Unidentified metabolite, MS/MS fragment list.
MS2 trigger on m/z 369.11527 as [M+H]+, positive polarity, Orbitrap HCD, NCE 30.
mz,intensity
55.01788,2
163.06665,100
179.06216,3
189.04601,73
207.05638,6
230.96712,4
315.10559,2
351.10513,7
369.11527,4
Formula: C19H14F2N4O2. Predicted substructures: amide, benzene ring, pyrazole, aryl fluoride. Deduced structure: c1(C(=O)Nc2ccc(F)c(NC(=O)C=C)c2)cnn(-c2ccccc2F)c1.
